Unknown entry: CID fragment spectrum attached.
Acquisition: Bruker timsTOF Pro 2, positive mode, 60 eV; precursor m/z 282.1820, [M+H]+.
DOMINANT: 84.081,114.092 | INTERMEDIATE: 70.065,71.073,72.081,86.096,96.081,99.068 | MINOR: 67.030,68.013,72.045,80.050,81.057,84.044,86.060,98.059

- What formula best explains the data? C14H23N3O3
- Deduced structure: CC1CN(CC(=O)Nc2cc(C(C)(C)C)no2)CCO1
